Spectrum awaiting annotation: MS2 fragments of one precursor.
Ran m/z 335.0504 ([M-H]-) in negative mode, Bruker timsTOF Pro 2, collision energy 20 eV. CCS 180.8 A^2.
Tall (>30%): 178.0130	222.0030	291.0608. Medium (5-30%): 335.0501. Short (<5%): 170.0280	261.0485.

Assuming [M-H]-, subtracting the adduct gives 335.0504 + 1.0073 = 336.0577 Da for the neutral.
formula_candidates=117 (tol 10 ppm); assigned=C15H13FN2O4S; error=-1.0 ppm; rdbe=10
Product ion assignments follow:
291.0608 C14H12FN2O2S-, loss of carbon dioxide (CO2)
178.0130 C9H5FNS-, loss of C6H7NO4
Correct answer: O=C(O)C1COCCN1C(=O)c1csc(-c2ccc(F)cc2)n1 with formula C15H13FN2O4S
